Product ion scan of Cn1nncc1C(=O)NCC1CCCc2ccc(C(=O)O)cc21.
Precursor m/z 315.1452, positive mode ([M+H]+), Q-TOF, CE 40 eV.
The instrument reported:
major [>30%] at m/z 82.030,117.071,129.070,143.084,145.102,171.083,172.113,214.087.
